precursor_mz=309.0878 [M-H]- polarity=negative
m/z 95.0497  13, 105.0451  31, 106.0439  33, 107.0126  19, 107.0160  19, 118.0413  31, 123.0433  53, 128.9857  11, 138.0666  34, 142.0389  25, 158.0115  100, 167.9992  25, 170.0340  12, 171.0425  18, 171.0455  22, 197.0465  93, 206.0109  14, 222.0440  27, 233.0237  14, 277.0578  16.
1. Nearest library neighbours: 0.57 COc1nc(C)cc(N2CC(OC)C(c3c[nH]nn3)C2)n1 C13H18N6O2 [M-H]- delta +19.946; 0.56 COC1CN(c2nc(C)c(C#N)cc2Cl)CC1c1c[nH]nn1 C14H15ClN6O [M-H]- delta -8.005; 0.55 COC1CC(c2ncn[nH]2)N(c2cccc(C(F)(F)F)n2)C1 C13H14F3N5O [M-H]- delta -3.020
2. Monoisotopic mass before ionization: 310.0945
3. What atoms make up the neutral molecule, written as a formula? C12H15ClN6O2
4. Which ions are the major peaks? 277.0578 C11H10ClN6O-, 206.0109 C9H5ClN3O-, 158.0115 C5H5ClN3O-, 138.0666 C6H8N3O-, 128.9857 C4H2ClN2O-, 118.0413 C6H4N3-, 105.0451 C6H5N2-
5. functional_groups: methoxy; pyrrolidine; pyrimidine; aryl chloride
6. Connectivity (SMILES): COc1ncc(Cl)c(N2CC(OC)C(c3c[nH]nn3)C2)n1
7. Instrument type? Bruker timsTOF Pro 2
8. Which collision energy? 40 eV
9. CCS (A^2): 174.8
